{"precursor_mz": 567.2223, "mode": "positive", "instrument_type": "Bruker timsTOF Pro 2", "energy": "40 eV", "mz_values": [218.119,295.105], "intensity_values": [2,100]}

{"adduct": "[2M+Na]+", "neutral_mass": "272.1161", "formula": "C15H16N2O3", "smiles": "O(CC(=O)N(C)c1cccnc1)c1cccc(OC)c1"}
